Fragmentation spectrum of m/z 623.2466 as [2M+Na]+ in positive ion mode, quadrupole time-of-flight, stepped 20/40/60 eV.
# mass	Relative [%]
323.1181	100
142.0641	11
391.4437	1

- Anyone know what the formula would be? C14H18F2N2O3
- Determine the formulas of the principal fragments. 142.0641 C5H10FNNaO+
- Annotated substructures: alcohol; urea; benzene ring; pyrrolidine; aryl fluoride
- Putative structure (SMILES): C(COc1ccccc1F)NC(=O)N1CC(F)CC1CO
- Exam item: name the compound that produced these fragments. 4-fluoro-N-[2-(2-fluorophenoxy)ethyl]-2-(hydroxymethyl)pyrrolidine-1-carboxamide
